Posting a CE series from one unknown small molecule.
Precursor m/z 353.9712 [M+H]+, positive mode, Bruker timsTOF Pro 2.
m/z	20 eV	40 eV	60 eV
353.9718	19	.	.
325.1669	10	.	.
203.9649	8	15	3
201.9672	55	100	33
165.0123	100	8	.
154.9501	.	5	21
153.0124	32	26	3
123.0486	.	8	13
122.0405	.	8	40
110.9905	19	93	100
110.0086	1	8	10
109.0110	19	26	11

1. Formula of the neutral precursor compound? C13H9BrFN3OS
2. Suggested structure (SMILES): c1ccc(F)c(NCc2nnc(-c3cccs3)o2)c1Br
